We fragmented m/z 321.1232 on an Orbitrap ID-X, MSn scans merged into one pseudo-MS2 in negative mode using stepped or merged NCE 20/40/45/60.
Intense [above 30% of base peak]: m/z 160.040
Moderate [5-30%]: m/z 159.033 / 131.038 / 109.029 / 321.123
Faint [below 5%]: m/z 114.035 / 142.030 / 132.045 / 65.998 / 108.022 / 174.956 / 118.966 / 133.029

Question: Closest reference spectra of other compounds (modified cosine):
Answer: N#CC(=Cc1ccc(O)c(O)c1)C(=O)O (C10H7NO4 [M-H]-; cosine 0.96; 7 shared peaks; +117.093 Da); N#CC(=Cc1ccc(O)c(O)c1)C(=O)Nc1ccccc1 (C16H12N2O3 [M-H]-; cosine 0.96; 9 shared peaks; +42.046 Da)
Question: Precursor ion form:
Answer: [M-H]-
Question: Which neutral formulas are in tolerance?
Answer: C13H19N6O2P (-0.7 ppm), C8H20F2N4O7 (+1.5 ppm), C12H23FN4OS2 (+2.3 ppm), C19H18N2O3 (-3.9 ppm), C15H14N8O (+4.4 ppm); 25 CHNOPSFCl formulas within 5 ppm
Question: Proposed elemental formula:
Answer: C19H18N2O3
Question: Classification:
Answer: Hydroxycinnamic acids and derivatives
Question: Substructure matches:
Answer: amide; phenol; nitrile; benzene ring
Question: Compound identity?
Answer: TYRPHOSTIN AG 555
Question: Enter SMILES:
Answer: N#CC(=Cc1ccc(O)c(O)c1)C(=O)NCCCc1ccccc1
